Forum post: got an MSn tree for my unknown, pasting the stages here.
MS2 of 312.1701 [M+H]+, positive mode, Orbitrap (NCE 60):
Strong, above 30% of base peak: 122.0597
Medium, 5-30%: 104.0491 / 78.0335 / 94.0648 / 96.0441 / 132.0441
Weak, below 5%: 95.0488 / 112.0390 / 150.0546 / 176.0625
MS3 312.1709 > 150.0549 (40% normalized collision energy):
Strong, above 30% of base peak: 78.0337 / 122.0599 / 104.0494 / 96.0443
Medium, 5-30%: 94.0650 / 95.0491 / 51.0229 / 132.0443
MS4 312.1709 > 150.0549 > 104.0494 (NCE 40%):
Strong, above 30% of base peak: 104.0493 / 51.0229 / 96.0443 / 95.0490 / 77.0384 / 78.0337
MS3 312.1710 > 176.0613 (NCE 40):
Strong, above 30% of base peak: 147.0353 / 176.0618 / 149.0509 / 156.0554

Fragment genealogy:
C18H22N3O2+ -(C10H14N2)-> C8H8NO2+ -(CH2O2)-> C7H6N+
Formula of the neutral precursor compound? C18H21N3O2
Connectivity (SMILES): CCOc1cccnc1C(=O)N1CCC(Cc2ccncc2)C1
